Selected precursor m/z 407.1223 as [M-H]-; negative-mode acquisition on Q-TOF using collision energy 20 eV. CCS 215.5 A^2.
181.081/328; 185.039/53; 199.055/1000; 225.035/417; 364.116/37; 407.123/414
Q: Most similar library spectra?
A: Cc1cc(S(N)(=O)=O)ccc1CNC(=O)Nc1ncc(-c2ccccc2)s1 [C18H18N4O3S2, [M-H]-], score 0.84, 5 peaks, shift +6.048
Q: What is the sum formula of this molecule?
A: C18H24N4O3S2
Q: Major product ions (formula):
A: 364.116 C17H22N3O2S2-; 199.055 C8H11N2O2S-; 185.039 C7H9N2O2S-; 181.081 C9H13N2S-
Q: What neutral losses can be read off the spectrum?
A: CHNO (isocyanic acid) to 364.116
Q: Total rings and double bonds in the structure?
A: 9
Q: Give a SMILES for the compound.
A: C(C)C1CCc2nc(NC(=O)NCc3ccc(S(N)(=O)=O)cc3C)sc2C1
